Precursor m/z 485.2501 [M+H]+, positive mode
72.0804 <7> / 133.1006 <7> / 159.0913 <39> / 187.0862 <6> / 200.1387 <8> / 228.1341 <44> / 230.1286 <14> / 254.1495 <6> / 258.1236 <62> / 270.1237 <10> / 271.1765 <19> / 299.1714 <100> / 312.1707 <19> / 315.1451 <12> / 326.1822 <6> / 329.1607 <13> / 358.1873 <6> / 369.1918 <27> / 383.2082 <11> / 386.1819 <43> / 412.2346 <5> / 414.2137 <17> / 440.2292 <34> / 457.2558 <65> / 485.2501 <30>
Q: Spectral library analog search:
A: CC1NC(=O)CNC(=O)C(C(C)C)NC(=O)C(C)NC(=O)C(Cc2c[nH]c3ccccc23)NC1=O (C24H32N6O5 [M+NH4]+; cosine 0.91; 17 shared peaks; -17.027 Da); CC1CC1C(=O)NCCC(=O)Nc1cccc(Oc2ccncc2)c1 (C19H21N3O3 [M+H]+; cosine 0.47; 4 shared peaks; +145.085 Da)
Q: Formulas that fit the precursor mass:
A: C22H40ClF2N2O3P (-1.0 ppm), C24H32N6O5 (-1.2 ppm), C19H41ClN6O2S2 (+1.5 ppm), C21H41FN2O5S2 (-2.6 ppm); 94 CHNOPSFCl formulas within 5 ppm
Q: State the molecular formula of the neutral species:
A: C24H32N6O5
Q: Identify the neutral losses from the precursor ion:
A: CO (carbon monoxide) to 457.2558
Q: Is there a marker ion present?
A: 159.0913 = tryptophan immonium; 72.0804 = valine immonium
Q: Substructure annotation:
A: lactam; benzene ring; indole
Q: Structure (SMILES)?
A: CC1NC(=O)C(Cc2c[nH]c3ccccc23)NC(=O)C(C)NC(=O)C(C(C)C)NC(=O)CNC1=O
Q: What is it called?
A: Segetalin b
Q: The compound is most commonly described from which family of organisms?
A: Caryophyllaceae
Q: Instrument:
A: Orbitrap ID-X
Q: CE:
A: NCE 20%
